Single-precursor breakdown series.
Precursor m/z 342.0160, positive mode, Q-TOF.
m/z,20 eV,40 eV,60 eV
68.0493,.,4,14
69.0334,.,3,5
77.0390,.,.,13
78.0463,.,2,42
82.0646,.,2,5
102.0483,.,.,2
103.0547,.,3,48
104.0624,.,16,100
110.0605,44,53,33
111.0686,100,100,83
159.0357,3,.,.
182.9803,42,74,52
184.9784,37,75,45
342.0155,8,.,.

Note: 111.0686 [C6H9NO+] is the top peak at low CE, replaced by 104.0624 [C8H8+] once the energy is high.
Which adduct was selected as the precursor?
[M+H]+
Assigned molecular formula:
C14H16BrNO2S
Structure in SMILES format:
Cc1cc(Br)ccc1CS(=O)Cc1nc(C)c(C)o1
